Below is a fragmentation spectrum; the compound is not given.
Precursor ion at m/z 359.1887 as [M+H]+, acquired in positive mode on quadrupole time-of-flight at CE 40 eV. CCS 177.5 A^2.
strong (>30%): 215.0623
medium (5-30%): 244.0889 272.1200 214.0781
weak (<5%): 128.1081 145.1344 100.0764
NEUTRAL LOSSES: C4H9NO (morpholine) to 272.1200
FORMULA: C19H23FN4O2
GROUPS: amide, tertiary amine, aniline nitrogen, benzene ring, pyridine, morpholine, aryl fluoride
SMILES: O=C(NCCCN1CCOCC1)c1cccnc1Nc1cccc(F)c1
